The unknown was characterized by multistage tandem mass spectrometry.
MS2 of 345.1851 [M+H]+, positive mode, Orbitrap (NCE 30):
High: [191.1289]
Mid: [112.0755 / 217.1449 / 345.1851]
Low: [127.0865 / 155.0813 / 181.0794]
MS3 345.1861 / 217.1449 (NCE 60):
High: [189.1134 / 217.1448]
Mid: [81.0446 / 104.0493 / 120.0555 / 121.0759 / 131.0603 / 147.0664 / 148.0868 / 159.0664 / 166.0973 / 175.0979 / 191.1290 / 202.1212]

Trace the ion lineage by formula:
C17H25N6S+, minus C5H8N2S gives C12H17N4+
1. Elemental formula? C17H24N6S
2. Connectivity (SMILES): Cc1nc(CN2CCN(c3nccc(N4CCCC4)n3)CC2)cs1
3. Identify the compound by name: 2-{4-[(2-methyl-1,3-thiazol-4-yl)methyl]piperazin-1-yl}-4-(pyrrolidin-1-yl)pyrimidine
